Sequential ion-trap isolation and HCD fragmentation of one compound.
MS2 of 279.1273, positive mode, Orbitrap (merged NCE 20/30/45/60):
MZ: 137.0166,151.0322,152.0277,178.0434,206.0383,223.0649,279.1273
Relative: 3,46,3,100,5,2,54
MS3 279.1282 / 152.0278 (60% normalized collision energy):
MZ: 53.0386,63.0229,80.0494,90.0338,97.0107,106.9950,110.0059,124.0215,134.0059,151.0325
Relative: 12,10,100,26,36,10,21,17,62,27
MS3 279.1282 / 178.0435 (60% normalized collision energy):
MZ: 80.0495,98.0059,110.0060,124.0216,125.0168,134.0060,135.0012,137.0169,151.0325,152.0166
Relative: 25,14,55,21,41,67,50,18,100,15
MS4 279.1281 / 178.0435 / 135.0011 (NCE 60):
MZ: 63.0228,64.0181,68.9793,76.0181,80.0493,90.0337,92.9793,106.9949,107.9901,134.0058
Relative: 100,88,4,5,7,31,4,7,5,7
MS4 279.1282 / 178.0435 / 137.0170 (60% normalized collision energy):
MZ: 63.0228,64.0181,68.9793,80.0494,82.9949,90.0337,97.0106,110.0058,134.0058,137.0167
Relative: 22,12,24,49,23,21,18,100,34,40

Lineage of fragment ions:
C13H19N4OS+, minus C7H13NO gives C6H6N3S+
C13H19N4OS+, minus C5H11NO gives C8H8N3S+, minus C2H5N gives C6H3N2S+
C13H19N4OS+, minus C5H11NO gives C8H8N3S+, minus C2H3N gives C6H5N2S+
Q: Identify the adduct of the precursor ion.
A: [M+H]+
Q: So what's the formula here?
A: C13H18N4OS
Q: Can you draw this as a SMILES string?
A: CC(Nc1ncnc2ccsc12)C(=O)NC(C)(C)C
